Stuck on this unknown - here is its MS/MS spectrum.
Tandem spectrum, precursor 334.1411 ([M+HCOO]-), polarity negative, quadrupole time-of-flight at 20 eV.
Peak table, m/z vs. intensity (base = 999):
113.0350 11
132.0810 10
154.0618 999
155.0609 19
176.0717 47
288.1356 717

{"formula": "C15H19N3O3", "smiles": "c1ccccc1CC(CO)NC(=O)NCc1cc(C)no1"}
